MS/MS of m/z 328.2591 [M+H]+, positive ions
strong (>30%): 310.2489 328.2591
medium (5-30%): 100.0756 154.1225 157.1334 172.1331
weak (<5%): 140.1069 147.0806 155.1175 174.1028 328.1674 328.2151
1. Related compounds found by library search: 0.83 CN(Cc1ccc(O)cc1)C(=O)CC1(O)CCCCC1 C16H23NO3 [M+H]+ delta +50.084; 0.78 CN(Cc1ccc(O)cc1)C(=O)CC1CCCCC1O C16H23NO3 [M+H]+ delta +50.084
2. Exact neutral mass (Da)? 327.2522
3. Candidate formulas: C17H33N3O3 (-1.1 ppm), C10H30FN9O2 (+3.6 ppm)
4. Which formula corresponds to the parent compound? C17H33N3O3
5. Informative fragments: 100.0756 = methylene-morpholinium
6. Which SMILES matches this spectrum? CC(C)N1CCC(C(=O)NCC(C)(O)CN2CCOCC2)CC1
7. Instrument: Orbitrap ID-X
8. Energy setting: 20% (normalized)
